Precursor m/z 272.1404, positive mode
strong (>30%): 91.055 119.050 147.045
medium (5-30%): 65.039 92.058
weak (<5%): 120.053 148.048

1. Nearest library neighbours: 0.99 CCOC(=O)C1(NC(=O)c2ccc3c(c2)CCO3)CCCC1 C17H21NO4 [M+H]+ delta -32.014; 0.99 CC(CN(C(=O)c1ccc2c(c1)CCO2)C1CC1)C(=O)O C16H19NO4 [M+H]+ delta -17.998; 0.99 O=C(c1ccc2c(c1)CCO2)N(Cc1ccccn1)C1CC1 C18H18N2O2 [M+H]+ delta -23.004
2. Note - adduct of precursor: [M+H]+
3. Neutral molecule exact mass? 271.1321
4. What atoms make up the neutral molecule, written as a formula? C15H17N3O2
5. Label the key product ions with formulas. 147.045 C9H7O2+; 119.050 C8H7O+; 91.055 C7H7+; 65.039 C5H5+
6. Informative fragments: 91.055 = benzyl/tropylium
7. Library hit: N-[1-(1H-pyrazol-1-yl)propan-2-yl]-2,3-dihydro-1-benzofuran-5-carboxamide
8. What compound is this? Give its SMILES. CC(Cn1cccn1)NC(=O)c1ccc2c(c1)CCO2
9. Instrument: Bruker timsTOF Pro 2
10. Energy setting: 60 eV
